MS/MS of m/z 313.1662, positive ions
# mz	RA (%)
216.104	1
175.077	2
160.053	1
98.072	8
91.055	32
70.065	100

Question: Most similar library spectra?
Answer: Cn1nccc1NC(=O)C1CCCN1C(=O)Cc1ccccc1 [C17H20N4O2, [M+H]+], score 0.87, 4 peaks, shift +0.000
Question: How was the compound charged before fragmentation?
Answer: [M+H]+
Question: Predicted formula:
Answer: C17H20N4O2
Question: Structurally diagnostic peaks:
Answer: 91.055 = benzyl/tropylium, 70.065 = pyrrolinium (proline/pyrrolidine immonium)
Question: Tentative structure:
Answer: Cc1cc(NC(=O)C2CCCN2C(=O)Cc2ccccc2)[nH]n1
Question: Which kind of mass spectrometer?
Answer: Bruker timsTOF Pro 2
Question: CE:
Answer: 40 eV
Question: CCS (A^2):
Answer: 176.7
